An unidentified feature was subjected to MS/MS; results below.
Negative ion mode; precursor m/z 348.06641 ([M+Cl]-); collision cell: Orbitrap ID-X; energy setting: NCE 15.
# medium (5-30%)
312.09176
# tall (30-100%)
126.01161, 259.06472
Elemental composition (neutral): C17H16ClN3O
Best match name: 1-benzyl-3-(4-chlorophenyl)-1-(2-cyanoethyl)urea
Annotated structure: N#CCCN(Cc1ccccc1)C(=O)Nc1ccc(Cl)cc1
